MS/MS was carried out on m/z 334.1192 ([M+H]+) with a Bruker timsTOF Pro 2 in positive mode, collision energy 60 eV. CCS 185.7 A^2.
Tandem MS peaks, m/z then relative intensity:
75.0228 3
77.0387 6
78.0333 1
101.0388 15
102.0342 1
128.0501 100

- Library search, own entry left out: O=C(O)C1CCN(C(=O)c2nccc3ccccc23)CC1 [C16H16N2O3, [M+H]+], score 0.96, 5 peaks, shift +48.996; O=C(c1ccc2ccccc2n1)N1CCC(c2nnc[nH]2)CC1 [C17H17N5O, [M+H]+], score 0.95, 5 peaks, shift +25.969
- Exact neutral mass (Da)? 333.1113
- Candidate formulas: C19H15N3O3 (+1.7 ppm), C11H26Cl2N3O2P (-6.1 ppm), C12H12FN9O2 (+6.4 ppm); 68 CHNOPSFCl formulas within 10 ppm
- Formula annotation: C19H15N3O3
- Interpret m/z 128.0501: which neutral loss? C10H10N2O3
- Canonical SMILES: c1cccc2nc(C(=O)Nc3ccc4c(c3)NC(=O)C(C)O4)ccc12
